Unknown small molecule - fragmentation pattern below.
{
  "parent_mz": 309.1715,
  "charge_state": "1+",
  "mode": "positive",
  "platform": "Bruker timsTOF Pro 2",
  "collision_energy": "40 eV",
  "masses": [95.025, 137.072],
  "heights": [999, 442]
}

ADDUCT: [M+H]+
FORMULA: C18H20N4O
SMILES: CC(C)n1ccc(C(=O)N2CC(C#N)C(c3ccccc3)C2)n1
